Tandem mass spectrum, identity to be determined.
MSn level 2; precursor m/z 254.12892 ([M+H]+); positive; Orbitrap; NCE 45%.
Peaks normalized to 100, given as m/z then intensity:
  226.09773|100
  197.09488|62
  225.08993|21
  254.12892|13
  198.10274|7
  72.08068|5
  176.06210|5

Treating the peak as [M+H]+ leaves a neutral of 254.12892 - 1.0073 = 253.1216 Da.
Tolerance 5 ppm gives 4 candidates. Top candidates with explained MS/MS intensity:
C15H15N3O +0.5 ppm, 100%
C7H17ClFN7 -0.6 ppm, 63%
C7H19N5O3S +3.1 ppm, 3%
C12H16FN3O2 -4.0 ppm, 3%
Fragment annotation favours C15H15N3O, with a +0.5 ppm error and RDBE of 10.
Main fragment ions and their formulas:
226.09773 C13H12N3O+, loss of ethylene (C2H4)
225.08993 C13H11N3O+, loss of C2H5
198.10274 C12H12N3+, loss of C3H4O
Any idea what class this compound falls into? Benzoquinolines
The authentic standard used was Ethacridine, C15H15N3O, SMILES CCOc1ccc2nc3cc(N)ccc3c(N)c2c1.
